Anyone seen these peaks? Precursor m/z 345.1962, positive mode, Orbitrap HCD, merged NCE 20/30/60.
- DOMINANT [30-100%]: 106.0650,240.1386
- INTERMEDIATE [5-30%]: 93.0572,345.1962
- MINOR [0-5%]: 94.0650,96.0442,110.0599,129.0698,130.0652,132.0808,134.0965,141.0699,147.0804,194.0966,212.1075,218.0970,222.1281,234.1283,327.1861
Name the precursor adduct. [M+H]+. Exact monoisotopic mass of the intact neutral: 344.1889. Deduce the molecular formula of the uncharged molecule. C23H24N2O. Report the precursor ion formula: C23H25N2O+. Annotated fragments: 240.1386 C16H18NO+, 234.1283 C17H16N+, 106.0650 C7H8N+, 93.0572 C6H7N+. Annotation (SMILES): CC(CCc1ccccn1)(CCc1ccccn1)C(=O)c1ccccc1.
